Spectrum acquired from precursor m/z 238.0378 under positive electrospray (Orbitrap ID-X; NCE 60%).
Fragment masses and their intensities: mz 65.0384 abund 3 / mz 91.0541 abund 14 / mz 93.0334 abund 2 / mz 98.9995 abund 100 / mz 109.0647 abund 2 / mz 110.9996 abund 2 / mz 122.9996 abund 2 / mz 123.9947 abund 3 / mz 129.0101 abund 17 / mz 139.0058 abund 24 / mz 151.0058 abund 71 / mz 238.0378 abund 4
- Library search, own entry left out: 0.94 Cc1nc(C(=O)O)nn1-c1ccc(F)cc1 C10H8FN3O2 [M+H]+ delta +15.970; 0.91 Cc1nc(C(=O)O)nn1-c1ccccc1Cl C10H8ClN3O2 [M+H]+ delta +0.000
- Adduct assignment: [M+H]+
- Molecule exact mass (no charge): 237.0305
- Candidate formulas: C10H8ClN3O2 (+0.1 ppm), C7H11NO6S (-0.8 ppm), C5H9Cl2N7 (+3.7 ppm), C7H9ClFN3O3 (-4.7 ppm), C8H12FNO2S2 (+5.0 ppm); 11 CHNOPSFCl formulas within 5 ppm
- Give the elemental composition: C10H8ClN3O2
- Formula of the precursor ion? C10H9ClN3O2+
- Structural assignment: n1c(C(=O)O)nn(-c2ccc(Cl)cc2)c1C
- Name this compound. 1-(4-chlorophenyl)-5-methyl-1H-1,2,4-triazole-3-carboxylic acid
